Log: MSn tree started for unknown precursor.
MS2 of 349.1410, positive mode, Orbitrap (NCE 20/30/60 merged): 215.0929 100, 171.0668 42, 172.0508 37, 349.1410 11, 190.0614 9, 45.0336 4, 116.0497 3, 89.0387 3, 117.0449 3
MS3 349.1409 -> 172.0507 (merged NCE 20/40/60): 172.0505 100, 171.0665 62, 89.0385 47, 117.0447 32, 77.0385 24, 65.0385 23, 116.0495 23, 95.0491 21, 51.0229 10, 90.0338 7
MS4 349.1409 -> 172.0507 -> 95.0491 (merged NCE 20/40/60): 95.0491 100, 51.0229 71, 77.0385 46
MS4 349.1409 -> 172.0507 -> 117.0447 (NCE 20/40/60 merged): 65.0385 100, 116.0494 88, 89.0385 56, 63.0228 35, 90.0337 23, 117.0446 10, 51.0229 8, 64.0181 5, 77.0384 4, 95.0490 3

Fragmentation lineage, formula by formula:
C18H17N6O2+ -(C9H11N3O)-> C9H6N3O+ -(C2HNO)-> C7H5N2+
1. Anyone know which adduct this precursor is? [M+H]+
2. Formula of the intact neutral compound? C18H16N6O2
3. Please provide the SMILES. O=C(NCCn1cc(-c2ccco2)cn1)c1cnn(-c2ccccc2)n1
